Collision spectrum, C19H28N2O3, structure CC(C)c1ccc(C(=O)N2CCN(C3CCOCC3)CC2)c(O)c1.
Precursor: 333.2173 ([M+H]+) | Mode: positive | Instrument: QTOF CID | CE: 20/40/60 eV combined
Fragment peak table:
|Mass|Height|label|
|:---|:---|:---|
|87.0917|0.069|C4H11N2+|
|91.0546|0.052|C7H7+|
|99.0922|0.082|C5H11N2+|
|107.0493|0.027|C7H7O+|
|119.0494|0.049|C8H7O+|
|120.0575|0.134|C8H8O+|
|148.0525|0.212|C9H8O2+|
|163.0760|1.000|C10H11O2+|
|171.1499|0.872|C9H19N2O+|
|333.2180|0.399|C19H29N2O3+|
